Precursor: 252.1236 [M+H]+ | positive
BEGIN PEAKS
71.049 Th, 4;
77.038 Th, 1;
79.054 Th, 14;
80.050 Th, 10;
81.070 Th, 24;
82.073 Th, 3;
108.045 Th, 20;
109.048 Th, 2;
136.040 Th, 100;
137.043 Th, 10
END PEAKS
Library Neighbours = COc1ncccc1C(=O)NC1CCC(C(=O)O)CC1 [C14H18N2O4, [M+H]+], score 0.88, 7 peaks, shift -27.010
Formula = C13H17NO4
Smiles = Cc1ccc(C(=O)OCCC2CCCO2)c(=O)[nH]1
Instrument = Bruker timsTOF Pro 2
Collision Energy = 40 eV
Ccs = 153.4
